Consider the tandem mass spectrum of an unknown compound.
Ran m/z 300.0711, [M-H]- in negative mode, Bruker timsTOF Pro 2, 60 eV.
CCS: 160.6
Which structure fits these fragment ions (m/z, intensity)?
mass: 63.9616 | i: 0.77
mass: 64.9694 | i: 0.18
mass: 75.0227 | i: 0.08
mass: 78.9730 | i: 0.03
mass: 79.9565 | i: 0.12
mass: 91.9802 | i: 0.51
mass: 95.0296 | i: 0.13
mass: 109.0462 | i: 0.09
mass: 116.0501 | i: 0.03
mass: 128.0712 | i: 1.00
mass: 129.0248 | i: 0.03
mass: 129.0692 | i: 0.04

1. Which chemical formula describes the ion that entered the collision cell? C13H15FNO4S-
2. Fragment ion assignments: 128.0712 C6H10NO2-, 109.0462 C7H6F-, 95.0296 C6H4F-, 91.9802 CH2NO2S-, 79.9565 O3S-, 75.0227 C6H3-, 64.9694 HO2S-, 63.9616 O2S-
3. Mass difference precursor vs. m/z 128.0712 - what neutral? C7H5FO2S
4. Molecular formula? C13H16FNO4S
5. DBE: 6
6. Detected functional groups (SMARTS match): carboxylic acid; sulfonamide; benzene ring; piperidine; aryl fluoride
7. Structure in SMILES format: O=C(O)C1CCCN(S(=O)(=O)Cc2cccc(F)c2)C1
